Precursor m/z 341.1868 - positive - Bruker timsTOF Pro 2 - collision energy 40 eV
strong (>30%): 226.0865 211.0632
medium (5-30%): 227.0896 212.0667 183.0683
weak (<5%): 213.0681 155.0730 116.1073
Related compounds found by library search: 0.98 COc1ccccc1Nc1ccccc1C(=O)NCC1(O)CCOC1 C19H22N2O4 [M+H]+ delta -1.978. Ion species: [M+H]+. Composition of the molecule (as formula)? C20H24N2O3. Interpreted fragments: 226.0865 C14H12NO2+; 211.0632 C13H9NO2+; 183.0683 C12H9NO+. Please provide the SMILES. COc1ccccc1Nc1ccccc1C(=O)N1CC(C)C(CO)C1.
